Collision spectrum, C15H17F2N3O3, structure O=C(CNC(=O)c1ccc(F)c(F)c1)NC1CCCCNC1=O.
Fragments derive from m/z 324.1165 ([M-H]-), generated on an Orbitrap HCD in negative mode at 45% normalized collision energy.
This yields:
41.998/100(CNO-) 113.020/91 152.031/32 168.026/12(C8H4F2NO-)
170.041/21 196.020/53
